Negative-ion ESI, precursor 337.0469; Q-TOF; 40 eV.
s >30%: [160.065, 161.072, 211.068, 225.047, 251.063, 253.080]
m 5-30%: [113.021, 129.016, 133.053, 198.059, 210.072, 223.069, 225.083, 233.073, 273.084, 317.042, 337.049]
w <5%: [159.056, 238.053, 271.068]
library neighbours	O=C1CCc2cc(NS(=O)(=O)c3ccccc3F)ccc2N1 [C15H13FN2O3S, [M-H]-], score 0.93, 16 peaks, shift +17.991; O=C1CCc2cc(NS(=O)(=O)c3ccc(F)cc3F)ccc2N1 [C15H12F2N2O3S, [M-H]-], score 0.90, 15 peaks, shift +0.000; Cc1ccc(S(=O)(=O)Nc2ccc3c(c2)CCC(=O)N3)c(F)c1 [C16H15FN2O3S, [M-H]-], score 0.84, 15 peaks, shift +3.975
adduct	[M-H]-
neutral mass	338.0537
formula	C15H12F2N2O3S
fragments	161.072 C9H9N2O-; 160.065 C9H8N2O-; 113.021 C6H3F2-
smiles	O=C1CCc2cc(NS(=O)(=O)c3cccc(F)c3F)ccc2N1
